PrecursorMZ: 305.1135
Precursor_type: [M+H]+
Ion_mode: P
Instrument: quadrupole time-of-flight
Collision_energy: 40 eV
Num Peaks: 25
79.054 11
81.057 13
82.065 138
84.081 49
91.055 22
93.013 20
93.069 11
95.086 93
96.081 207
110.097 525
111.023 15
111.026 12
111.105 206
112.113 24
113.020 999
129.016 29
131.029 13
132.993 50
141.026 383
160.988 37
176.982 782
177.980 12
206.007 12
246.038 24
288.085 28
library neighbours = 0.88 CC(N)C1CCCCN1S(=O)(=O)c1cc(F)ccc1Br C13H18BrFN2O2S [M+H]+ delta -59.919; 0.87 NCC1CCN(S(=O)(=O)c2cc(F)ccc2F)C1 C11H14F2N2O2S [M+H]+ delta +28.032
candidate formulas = C11H12F4N6 (+0.9 ppm), C13H18F2N2O2S (+1.7 ppm), C8H13F5N6O (-2.9 ppm), C13H13FN6O2 (-7.2 ppm), C10H20Cl2F2N4 (+9.6 ppm); 50 CHNOPSFCl formulas within 10 ppm
formula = C13H18F2N2O2S
rdbe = 5
smiles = CC(N)C1CCCCN1S(=O)(=O)c1ccc(F)c(F)c1
